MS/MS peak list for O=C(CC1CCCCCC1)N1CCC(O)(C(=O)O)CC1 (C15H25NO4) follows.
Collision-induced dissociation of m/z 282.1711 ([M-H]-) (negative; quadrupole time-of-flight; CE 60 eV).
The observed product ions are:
strong (>30%): 154.123 [C9H16NO-]
medium (5-30%): 69.034 [C4H5O-] 98.060 [C5H8NO-] 126.056 [C6H8NO2-] 144.067 [C6H10NO3-]
weak (<5%): 137.097 [C9H13O-]
Ion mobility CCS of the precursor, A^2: 177.2
